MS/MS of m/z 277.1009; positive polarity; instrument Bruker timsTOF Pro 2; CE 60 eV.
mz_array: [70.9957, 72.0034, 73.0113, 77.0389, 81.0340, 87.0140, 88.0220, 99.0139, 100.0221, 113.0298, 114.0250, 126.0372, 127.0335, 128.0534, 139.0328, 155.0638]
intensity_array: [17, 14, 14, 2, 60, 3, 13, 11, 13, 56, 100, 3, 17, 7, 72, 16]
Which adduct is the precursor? [M+H]+. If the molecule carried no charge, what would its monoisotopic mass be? 276.0932. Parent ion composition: C14H17N2O2S+. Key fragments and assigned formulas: 139.0328 C6H7N2S+, 114.0250 C4H6N2S+, 81.0340 C5H5O+. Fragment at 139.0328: C6H7N2S+. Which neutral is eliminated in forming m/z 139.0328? C8H10O2. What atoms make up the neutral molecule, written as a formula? C14H16N2O2S. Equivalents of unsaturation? 8. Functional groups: amide, furan, thiazole. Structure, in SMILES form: Cc1csc(N(C(=O)CCc2ccco2)C2CC2)n1. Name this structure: N-cyclopropyl-3-(furan-2-yl)-N-(4-methyl-1,3-thiazol-2-yl)propanamide.
